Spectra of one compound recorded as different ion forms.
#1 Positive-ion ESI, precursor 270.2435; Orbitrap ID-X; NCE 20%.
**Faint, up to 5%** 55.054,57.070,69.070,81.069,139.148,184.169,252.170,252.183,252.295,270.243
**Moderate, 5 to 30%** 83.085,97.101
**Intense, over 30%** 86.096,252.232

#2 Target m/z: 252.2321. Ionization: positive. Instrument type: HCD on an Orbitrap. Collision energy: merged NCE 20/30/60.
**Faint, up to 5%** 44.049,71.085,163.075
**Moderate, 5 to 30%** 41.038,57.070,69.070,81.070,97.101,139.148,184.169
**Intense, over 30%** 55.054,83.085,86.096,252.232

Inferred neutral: 269.2362 from 270.2435 as [M+H]+, 269.2354 from 252.2321 as [M+H-H2O]+
1. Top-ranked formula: C16H31NO2
2. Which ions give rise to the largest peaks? from the [M+H]+ precursor, 252.232 C16H30NO+, 139.148 C10H19+, 97.101 C7H13+, 86.096 C5H12N+, 83.085 C6H11+
3. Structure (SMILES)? CCCCC1CCC(C(=O)NCC(C)(O)CC)CC1
